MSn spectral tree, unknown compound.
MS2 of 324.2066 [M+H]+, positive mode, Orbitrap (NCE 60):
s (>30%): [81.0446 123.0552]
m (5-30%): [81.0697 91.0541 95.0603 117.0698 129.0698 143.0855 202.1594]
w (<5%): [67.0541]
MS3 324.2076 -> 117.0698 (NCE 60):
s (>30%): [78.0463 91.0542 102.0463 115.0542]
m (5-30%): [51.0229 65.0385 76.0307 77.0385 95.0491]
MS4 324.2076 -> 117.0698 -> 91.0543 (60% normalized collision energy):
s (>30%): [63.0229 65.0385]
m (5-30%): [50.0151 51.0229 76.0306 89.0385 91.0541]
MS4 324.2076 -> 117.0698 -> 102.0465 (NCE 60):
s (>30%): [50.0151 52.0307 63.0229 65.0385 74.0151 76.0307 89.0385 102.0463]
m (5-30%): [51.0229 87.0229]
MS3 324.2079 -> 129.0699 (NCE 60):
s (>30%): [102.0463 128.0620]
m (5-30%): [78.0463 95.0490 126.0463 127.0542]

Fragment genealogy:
C20H26N3O+ -(C11H17N3O)-> C9H9+ -(C2H2)-> C7H7+
C20H26N3O+ -(C11H17N3O)-> C9H9+ -(CH3)-> C8H6+
C20H26N3O+ -(C10H17N3O)-> C10H9+
Formula: C20H25N3O
Smiles: O=C(CCc1ncc[nH]1)N1C2CCC1CC(Cc1ccccc1)C2
